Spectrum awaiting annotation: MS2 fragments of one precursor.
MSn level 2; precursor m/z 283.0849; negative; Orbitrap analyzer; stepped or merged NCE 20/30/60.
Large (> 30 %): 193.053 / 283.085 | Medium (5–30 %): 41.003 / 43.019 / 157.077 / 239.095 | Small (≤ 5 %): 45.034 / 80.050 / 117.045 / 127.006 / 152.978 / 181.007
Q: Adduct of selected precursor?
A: [M-H]-
Q: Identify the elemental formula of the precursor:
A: C13H16ClN2O3-
Q: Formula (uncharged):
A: C13H17ClN2O3
Q: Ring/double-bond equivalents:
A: 6
Q: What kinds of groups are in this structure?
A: carboxylic acid, aniline nitrogen, pyridine, piperidine, aryl chloride
Q: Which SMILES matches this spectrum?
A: n1cc(C(=O)O)cc(Cl)c1N1CCCC(OCC)C1
